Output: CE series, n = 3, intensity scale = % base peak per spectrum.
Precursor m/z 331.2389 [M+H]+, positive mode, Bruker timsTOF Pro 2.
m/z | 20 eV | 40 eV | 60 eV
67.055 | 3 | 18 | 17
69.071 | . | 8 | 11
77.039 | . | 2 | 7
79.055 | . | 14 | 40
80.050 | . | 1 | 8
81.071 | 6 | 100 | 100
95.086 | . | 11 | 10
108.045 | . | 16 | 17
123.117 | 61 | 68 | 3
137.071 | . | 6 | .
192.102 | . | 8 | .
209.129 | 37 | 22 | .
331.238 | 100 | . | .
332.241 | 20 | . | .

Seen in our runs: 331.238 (C20H31N2O2+) tops the low-energy scan, 81.071 (C6H9+) tops the high-energy scan.
Q: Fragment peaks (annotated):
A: 209.129 C11H17N2O2+; 123.117 C9H15+; 108.045 C6H6NO+; 95.086 C7H11+; 81.071 C6H9+; 79.055 C6H7+; 69.071 C5H9+; 67.055 C5H7+
Q: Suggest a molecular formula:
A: C20H30N2O2
Q: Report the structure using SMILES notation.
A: CC1(C)C2CCCC2C1NCc1ccncc1OCC1CCOC1
